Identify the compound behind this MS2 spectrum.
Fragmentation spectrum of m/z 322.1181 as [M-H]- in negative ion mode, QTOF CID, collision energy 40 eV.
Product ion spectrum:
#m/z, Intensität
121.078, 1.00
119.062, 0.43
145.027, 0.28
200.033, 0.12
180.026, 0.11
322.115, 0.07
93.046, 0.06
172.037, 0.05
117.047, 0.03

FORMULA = C16H16F3N3O
SMILES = O=C(NCc1ccc(C(F)(F)F)cc1)c1[nH]nc2c1CCCC2
NAME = N-{[4-(trifluoromethyl)phenyl]methyl}-4,5,6,7-tetrahydro-2H-indazole-3-carboxamide
